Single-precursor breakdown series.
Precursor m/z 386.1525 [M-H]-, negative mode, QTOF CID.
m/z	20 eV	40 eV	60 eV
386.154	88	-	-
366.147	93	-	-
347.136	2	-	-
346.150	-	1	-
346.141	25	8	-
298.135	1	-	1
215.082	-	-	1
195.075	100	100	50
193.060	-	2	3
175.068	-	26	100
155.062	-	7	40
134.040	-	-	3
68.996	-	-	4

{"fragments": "366.147 C18H22F2N3OS-, 346.141 C18H21FN3OS-, 175.068 C10H8FN2-", "formula": "C18H24F3N3OS", "smiles": "CSC1CCCC(NC(=O)C2CCc3nc(C)nc(C(F)(F)F)c3C2)C1", "name": "2-methyl-N-[3-(methylsulfanyl)cyclohexyl]-4-(trifluoromethyl)-5,6,7,8-tetrahydroquinazoline-6-carboxamide"}
